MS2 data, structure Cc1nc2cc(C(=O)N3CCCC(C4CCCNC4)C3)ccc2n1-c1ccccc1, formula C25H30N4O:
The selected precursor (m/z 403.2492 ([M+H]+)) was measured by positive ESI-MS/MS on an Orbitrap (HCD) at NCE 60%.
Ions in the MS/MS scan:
abundant [>30%] at m/z 235.0880.
less abundant [5-30%] at m/z 166.0649,167.0728,225.1022.
low abundance [<5%] at m/z 207.0917.
